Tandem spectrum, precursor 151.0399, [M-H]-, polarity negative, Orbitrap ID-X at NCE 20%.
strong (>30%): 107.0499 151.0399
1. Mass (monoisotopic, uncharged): 152.0473
2. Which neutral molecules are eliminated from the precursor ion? CO2 (carbon dioxide) to 107.0499
3. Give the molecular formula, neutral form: C8H8O3
4. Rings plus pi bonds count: 5
5. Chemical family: Benzene and substituted derivatives / Benzoic acids and derivatives
6. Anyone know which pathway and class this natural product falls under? Shikimates and Phenylpropanoids; Phenolic acids (C6-C1)
7. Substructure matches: carboxylic acid; phenol; benzene ring
8. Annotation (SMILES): Oc1c(C)cccc1C(=O)O
9. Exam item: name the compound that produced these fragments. 3-Methylsalicylic acid
